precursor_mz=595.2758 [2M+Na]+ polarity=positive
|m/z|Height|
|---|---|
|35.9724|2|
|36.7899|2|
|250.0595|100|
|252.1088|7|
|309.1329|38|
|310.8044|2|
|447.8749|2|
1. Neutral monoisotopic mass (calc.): 286.1430
2. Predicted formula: C15H18N4O2
3. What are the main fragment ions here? 309.1329 C15H18N4NaO2+; 250.0595 C12H9N3NaO2+
4. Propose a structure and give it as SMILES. CCc1cccnc1-c1noc(C2(C(=O)NC)CCC2)n1
5. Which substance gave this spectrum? 1-[3-(3-ethylpyridin-2-yl)-1,2,4-oxadiazol-5-yl]-N-methylcyclobutane-1-carboxamide
6. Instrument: Bruker timsTOF Pro 2
7. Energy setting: 60 eV
8. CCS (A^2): 236.2
